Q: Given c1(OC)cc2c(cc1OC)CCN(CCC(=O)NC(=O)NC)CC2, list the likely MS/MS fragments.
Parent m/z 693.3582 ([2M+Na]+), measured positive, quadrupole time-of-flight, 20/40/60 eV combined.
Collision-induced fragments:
<peaks>
220.1335   20 "C13H18NO2+";
256.1309   11 "C14H19NNaO2+";
301.1522   3 "C15H22N2NaO3+";
327.1314   20 "C16H20N2NaO4+";
358.1738   100 "C17H25N3NaO4+"
</peaks>
Ion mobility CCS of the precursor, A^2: 258.1
